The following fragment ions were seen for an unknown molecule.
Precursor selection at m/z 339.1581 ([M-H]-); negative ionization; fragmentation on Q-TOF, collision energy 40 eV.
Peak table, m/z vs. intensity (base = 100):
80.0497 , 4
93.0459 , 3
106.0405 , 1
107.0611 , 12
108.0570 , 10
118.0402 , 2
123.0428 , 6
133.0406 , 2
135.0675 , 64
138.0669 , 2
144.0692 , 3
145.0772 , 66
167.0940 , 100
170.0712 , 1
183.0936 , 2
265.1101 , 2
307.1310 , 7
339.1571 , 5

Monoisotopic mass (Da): 340.1648
Which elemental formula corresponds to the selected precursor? C17H19N6O2-
Exercise: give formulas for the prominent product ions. 307.1310 C16H15N6O-, 167.0940 C7H11N4O-, 145.0772 C9H9N2-, 135.0675 C6H7N4-, 108.0570 C5H6N3-, 107.0611 C6H7N2-, 93.0459 C5H5N2-, 80.0497 C5H6N-
Can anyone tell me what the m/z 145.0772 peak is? C9H9N2-
What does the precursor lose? CH4O (methanol) to 307.1310
Formula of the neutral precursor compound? C17H20N6O2
Determine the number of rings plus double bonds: 11
Substructures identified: amide, methoxy, pyridine, pyrrolidine, pyrazole
Annotated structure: n1n[nH]cc1C1CN(C(=O)c2cnn3c(C)c(C)ccc23)CC1OC
Name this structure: 4-[(3S,4S)-1-{6,7-dimethylpyrazolo[1,5-a]pyridine-3-carbonyl}-4-methoxypyrrolidin-3-yl]-1H-1,2,3-triazole
